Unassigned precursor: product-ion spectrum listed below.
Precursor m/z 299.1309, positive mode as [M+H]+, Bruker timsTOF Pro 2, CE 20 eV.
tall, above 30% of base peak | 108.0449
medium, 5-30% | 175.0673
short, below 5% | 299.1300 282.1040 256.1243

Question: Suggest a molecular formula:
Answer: C16H15FN4O
Question: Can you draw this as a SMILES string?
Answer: Cc1[nH]ccc1C(=O)NCc1ccn(-c2ccc(F)cc2)n1
